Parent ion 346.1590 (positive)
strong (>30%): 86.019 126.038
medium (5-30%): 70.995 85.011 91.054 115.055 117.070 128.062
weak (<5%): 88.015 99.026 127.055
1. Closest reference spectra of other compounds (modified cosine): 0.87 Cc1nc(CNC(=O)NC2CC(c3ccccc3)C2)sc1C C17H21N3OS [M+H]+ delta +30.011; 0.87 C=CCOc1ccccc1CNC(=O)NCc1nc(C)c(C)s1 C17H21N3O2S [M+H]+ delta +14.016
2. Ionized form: [M+H]+
3. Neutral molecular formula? C18H23N3O2S
4. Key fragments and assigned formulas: 128.062 C10H8+, 126.038 C6H8NS+, 117.070 C9H9+
5. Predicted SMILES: Cc1nc(CNC(=O)NC2CCOC(c3ccccc3)C2)sc1C
6. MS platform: Bruker timsTOF Pro 2
7. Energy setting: 60 eV
8. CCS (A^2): 190.2
